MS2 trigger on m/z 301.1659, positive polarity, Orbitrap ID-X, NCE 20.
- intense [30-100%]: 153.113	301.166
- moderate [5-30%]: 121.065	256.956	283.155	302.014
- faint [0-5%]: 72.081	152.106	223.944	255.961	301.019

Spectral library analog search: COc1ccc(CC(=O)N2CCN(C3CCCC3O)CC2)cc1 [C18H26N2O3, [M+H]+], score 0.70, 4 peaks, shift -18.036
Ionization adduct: [M+H]+
Proposed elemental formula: C16H20N4O2
The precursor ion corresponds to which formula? C16H21N4O2+
Peak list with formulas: 283.155 C16H19N4O+, 153.113 C7H13N4+, 121.065 C8H9O+
Observed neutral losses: H2O (water) to 283.155
Which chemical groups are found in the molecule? amide, methoxy, benzene ring, pyrimidine
2D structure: COc1ccc(CC(=O)NCc2ccnc(N(C)C)n2)cc1
